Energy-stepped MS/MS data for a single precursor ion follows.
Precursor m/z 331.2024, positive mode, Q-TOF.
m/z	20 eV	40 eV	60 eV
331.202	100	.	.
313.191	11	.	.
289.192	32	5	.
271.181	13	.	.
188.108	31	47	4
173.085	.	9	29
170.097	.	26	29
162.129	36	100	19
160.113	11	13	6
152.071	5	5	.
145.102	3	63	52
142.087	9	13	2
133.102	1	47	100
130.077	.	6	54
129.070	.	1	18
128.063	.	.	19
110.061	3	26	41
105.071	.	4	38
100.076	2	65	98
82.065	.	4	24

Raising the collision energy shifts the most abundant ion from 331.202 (C19H27N2O3+) to 133.102 (C10H13+).
How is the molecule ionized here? [M+H]+
Which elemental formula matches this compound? C19H26N2O3
Assigned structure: CC(=O)N1CCCC(O)(C(=O)N2CCc3c(C)cc(C)cc3C2)C1
Molecule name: 1-[3-(5,7-dimethyl-1,2,3,4-tetrahydroisoquinoline-2-carbonyl)-3-hydroxypiperidin-1-yl]ethan-1-one
